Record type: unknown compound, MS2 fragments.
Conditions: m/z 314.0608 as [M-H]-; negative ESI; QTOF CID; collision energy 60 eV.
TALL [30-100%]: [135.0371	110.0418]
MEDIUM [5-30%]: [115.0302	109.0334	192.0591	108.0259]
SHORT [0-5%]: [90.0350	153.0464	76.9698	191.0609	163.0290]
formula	C12H14FN3O4S
smiles	CS(=O)(=O)Nc1ccc(F)cc1C(=O)NC1CNC(=O)C1
